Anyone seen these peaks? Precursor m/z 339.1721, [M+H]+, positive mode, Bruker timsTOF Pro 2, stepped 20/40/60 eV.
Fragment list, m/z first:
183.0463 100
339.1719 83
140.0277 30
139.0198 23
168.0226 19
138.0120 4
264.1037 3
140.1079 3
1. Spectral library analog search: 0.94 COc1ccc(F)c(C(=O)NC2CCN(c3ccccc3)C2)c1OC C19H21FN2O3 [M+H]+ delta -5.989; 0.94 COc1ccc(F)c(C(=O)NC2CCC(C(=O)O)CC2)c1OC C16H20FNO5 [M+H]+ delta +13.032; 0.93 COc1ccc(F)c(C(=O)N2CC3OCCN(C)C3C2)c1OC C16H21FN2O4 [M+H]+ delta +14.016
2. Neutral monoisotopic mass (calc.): 338.1642
3. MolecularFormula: C17H23FN2O4
4. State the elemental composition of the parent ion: C17H24FN2O4+
5. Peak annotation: 183.0463 C9H8FO3+, 140.0277 C7H5FO2+, 139.0198 C7H4FO2+, 138.0120 C7H3FO2+
6. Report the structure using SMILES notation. O1CCN(C)C2CN(C(=O)c3c(F)ccc(OC)c3OC)CCC12
